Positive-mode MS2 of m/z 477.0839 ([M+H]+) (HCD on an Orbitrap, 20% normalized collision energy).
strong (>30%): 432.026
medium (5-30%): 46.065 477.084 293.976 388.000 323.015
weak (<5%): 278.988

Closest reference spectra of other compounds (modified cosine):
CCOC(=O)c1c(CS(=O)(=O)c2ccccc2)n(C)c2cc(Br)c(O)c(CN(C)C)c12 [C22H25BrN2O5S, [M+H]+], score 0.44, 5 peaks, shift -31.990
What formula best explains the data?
C22H25BrN2O3S
So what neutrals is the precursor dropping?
C2H7N (dimethylamine or ethylamine) to 432.026
What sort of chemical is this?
Indoles and derivatives / Indolecarboxylic acids and derivatives
What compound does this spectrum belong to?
Arbidol
Any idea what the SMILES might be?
CCOC(=O)c1c(CSc2ccccc2)n(C)c2cc(Br)c(O)c(CN(C)C)c12
